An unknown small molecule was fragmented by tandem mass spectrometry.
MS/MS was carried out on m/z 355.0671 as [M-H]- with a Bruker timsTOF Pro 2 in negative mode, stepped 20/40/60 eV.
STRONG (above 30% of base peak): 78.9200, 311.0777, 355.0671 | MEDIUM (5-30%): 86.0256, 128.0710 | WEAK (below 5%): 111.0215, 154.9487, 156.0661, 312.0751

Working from [M-H]-: M = 355.0671 + 1.0073 = 356.0744 Da.
The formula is C15H21BrN2O3 (+2.3 ppm, RDBE 6).
What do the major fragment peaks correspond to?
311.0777 C14H20BrN2O-, loss of carbon dioxide (CO2)
156.0661 C7H10NO3-, loss of C8H10BrN
154.9487 C6H4Br-, loss of C9H16N2O3
128.0710 C6H10NO2-, loss of C9H10BrNO
86.0256 C3H4NO2-, loss of C12H16BrNO
78.9200 Br-, loss of C15H20N2O3; bromide
Observed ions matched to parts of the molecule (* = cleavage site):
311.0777 *CN(CC(=O)NC(C)c1ccc(Br)cc1)C(C)C
156.0661 *C(=O)CN(CC(=O)O)C(C)C
154.9487 *c1ccc(Br)cc1
128.0710 *CN(CC(=O)O)C(C)C
The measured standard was 2-[({[1-(4-bromophenyl)ethyl]carbamoyl}methyl)(propan-2-yl)amino]acetic acid (C15H21BrN2O3), SMILES c1(Br)ccc(C(C)NC(=O)CN(CC(=O)O)C(C)C)cc1.
